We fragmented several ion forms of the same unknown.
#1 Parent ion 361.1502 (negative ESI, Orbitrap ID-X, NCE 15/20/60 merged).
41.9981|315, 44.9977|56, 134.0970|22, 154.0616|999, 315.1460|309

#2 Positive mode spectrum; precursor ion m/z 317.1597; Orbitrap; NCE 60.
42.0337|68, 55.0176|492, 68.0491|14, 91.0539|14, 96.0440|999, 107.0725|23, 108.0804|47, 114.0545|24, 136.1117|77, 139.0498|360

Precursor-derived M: 316.1520 from 361.1502 as [M+HCOO]-, 316.1524 from 317.1597 as [M+H]+.
Identify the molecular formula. C16H20N4O3. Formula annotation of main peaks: from the [M+H]+ precursor, 139.0498 C6H7N2O2+; 136.1117 C9H14N+; 108.0804 C7H10N+; 42.0337 C2H4N+. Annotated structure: CCc1ccc(NC(=O)NCc2cn(C)c(=O)[nH]c2=O)cc1C.
